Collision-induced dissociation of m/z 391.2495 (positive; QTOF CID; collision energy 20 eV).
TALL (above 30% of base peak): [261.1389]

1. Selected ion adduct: [M+H]+
2. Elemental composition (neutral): C24H30N4O
3. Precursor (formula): C24H31N4O+
4. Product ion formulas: 261.1389 C18H17N2+
5. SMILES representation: Cc1ccc(-c2nn(Cc3ccccc3)cc2CNC2CCOC(CN)C2)cc1
